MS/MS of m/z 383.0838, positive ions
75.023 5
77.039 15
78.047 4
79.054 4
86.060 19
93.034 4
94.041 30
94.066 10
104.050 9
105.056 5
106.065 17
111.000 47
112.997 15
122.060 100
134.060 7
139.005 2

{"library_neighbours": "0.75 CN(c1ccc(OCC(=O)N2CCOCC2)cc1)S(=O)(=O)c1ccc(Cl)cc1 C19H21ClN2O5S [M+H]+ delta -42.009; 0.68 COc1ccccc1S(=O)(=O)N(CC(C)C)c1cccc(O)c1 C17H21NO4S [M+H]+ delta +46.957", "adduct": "[M+H]+", "candidate_formulas": "C17H19ClN2O4S (+2.9 ppm), C12H19N2O10P (-3.2 ppm), C13H25Cl2FO5S (-4.9 ppm), C26H10N2O2 (+6.0 ppm); 187 CHNOPSFCl formulas within 10 ppm", "formula": "C17H19ClN2O4S", "rdbe": "9", "smiles": "CCNC(=O)COc1ccc(N(C)S(=O)(=O)c2ccc(Cl)cc2)cc1", "instrument": "Bruker timsTOF Pro 2", "collision_energy": "60 eV", "ccs": "199.4"}
